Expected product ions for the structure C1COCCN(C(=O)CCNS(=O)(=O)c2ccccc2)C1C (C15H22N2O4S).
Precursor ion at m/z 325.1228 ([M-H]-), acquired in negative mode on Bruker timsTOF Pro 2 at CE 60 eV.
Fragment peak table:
peaks = [(77.0399, 6, "C6H5-"), (78.9730, 7, "HNO2S-"), (79.9814, 8, "H2NO2S-"), (82.0658, 5, "C5H8N-"), (84.0458, 19, "C4H6NO-"), (84.0824, 100, "C5H10N-"), (86.0599, 3, "C4H8NO-"), (92.0504, 50, "C6H6N-"), (100.0420, 4, "C4H6NO2-"), (156.0127, 17, "C6H6NO2S-")]
Collision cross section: 174.5
